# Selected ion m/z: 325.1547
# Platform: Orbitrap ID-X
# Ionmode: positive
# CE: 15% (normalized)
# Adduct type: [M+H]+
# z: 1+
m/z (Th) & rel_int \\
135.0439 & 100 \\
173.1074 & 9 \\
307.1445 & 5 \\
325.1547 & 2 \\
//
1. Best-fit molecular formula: C19H20N2O3
2. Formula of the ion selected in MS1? C19H21N2O3+
3. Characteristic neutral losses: H2O (water) to 307.1445
4. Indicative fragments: 135.0439 = methylenedioxybenzyl or methoxybenzoyl
5. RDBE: 11
6. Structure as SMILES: OC1(c2ccccc2)CC(CC)=NN1C(=O)c1ccc(OC)cc1
